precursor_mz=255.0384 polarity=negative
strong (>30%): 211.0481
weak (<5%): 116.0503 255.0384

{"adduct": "[M-H]-", "neutral_mass": "256.0460", "formula": "C11H7F3N2O2", "fragments": "211.0481 C10H6F3N2-", "smiles": "O=C(O)c1cnn(-c2ccccc2)c1C(F)(F)F", "instrument": "Orbitrap ID-X", "collision_energy": "NCE 15%"}
